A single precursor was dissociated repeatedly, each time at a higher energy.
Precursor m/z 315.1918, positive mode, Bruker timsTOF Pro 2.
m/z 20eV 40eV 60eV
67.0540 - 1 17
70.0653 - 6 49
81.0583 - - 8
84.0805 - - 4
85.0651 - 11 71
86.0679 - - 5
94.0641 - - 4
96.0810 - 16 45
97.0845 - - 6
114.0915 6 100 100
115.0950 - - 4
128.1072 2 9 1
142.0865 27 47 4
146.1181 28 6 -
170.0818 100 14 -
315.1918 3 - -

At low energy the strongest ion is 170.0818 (C8H12NO3+), but at high energy 114.0915 (C6H12NO+) outgrows it.
adduct	[M+H]+
fragments	170.0818 C8H12NO3+; 146.1181 C7H16NO2+; 142.0865 C7H12NO2+; 114.0915 C6H12NO+; 96.0810 C6H10N+; 85.0651 C5H9O+; 70.0653 C4H8N+; 67.0540 C5H7+
formula	C15H26N2O5
smiles	COCC1(O)CCN(C(=O)CN2CCCCC(O)C2=O)CC1
